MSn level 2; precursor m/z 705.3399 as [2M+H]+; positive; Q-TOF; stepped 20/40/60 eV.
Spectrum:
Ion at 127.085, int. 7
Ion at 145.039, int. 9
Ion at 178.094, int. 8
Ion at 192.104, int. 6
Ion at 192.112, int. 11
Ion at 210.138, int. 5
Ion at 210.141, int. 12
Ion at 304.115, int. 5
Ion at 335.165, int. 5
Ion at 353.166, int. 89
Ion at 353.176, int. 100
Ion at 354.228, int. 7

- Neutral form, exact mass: 352.1648
- Elemental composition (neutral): C18H20N6O2
- Which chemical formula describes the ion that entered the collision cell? C36H41N12O4+
- Fragment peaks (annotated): 192.112 C10H14N3O+; 145.039 C8H5N2O+; 127.085 C6H11N2O+
- Detected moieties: amide, lactam, benzene ring, imidazole, pyrazole
- Structural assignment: CN1C(=O)CCC(NC(=O)c2n[nH]c3ccccc23)C1c1cncn1C
